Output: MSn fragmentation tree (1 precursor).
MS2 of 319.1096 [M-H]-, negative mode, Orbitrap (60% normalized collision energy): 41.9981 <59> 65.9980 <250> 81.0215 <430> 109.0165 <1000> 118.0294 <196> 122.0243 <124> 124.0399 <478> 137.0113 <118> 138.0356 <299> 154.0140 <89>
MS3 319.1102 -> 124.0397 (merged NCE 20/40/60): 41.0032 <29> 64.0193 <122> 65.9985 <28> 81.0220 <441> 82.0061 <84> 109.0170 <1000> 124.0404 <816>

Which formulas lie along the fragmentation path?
C16H16FN2O4- -(C10H10FNO2)-> C6H6NO2-
Formula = C16H17FN2O4
Smiles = COc1ccc(C(C)NC(=O)c2c[nH]c(=O)cc2OC)cc1F
